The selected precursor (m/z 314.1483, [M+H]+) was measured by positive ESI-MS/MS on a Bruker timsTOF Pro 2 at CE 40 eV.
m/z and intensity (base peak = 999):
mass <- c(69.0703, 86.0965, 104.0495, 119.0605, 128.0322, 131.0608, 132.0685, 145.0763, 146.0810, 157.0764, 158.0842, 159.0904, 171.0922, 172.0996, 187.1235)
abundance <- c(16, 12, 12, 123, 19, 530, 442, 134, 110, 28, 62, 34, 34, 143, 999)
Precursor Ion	C15H19F3N3O+
Fragments	187.1235 C12H15N2+; 172.0996 C11H12N2+; 132.0685 C8H8N2+; 131.0608 C8H7N2+; 119.0605 C7H7N2+
Formula	C15H18F3N3O
Smiles	CCC(C)C(NC(=O)CC(F)(F)F)c1nc2ccccc2[nH]1
